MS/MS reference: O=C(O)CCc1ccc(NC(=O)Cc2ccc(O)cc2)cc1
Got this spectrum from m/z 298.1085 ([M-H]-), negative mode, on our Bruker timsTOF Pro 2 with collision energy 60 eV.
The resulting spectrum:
HIGH [over 30%]: m/z 92.0502 118.0667 120.0822
MID [5 to 30%]: m/z 77.0389 105.0347 118.0309
LOW [up to 5%]: m/z 93.0341 132.0206 133.0315 134.0372 145.0534 146.0625
Ion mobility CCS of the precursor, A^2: 163.0
